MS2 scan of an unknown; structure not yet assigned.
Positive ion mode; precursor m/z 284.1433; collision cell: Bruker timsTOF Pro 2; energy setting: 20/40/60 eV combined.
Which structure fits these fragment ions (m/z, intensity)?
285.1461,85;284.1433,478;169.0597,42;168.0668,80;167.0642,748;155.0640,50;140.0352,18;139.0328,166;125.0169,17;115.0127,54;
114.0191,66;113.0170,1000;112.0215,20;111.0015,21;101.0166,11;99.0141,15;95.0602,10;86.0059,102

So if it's [M+H]+, the molecule itself is 284.1433 - 1.0073 = 283.1360 Da.
Considering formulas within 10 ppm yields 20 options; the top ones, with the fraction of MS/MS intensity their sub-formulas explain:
C10H22FN3O3S -2.0 ppm, 5%
C13H21N3O2S +2.0 ppm, 86%
C12H23ClFNO3 +3.4 ppm, 79%
C11H23FNO4P +4.1 ppm, 6%
C8H22ClN7S +5.1 ppm, 5%
C13H21N3O2S accounts for m/z 86.0059 as C3H4NS+, something the runner-up C12H23ClFNO3 cannot do.
The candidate C13H21N3O2S wins on explained fragment intensity; error +2.0 ppm, RDBE 5.
Fragment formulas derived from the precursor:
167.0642 C8H11N2S+, loss of C5H11NO2
155.0640 C7H11N2S+, loss of C6H11NO2
139.0328 C6H7N2S+, loss of C7H15NO2
113.0170 C4H5N2S+, loss of C9H17NO2
86.0059 C3H4NS+, loss of C10H18N2O2
The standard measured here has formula C13H21N3O2S and structure OCC1(NC2CCN(c3nccs3)CC2)CCOC1.
